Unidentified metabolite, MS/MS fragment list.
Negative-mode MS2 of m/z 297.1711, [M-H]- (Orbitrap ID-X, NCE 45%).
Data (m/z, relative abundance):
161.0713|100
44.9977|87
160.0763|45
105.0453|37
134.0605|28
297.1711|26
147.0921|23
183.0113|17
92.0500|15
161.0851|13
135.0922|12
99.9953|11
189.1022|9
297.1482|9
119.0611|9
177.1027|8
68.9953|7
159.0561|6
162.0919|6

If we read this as [M-H]-, the neutral should be 297.1711 + 1.0073 = 298.1784 Da.
Exam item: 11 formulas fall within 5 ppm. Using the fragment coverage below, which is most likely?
C16H26O5 +1.2 ppm, 20%
C10H19FN10 +1.9 ppm, 22%
C17H22N4O -3.3 ppm, 71%
C11H27ClN4O3 +4.1 ppm, 23%
C10H27N4O4P +4.6 ppm, 22%
Fragment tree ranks C17H22N4O first (-3.3 ppm, RDBE 9).
Annotated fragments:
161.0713 C9H9N2O-, loss of C8H12N2
160.0763 C10H10NO-, loss of C7H11N3
147.0921 C9H11N2-, loss of C8H10N2O
135.0922 C8H11N2-, loss of C9H10N2O
134.0605 C8H8NO-, loss of C9H13N3
105.0453 C6H5N2-, loss of C11H16N2O
92.0500 C6H6N-, loss of C11H15N3O
Substructures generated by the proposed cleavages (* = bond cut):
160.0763 *C(C)c1cccc(NC(C)=O)c1
147.0921 *CNC(C)c1cccc(N*)c1
135.0922 *Nc1cccc(C(C)N*)c1
134.0605 *c1cccc(NC(C)=O)c1
The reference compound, CC(=O)Nc1cccc(C(C)NCc2cnc3n2CCC3)c1, has the formula C17H22N4O.
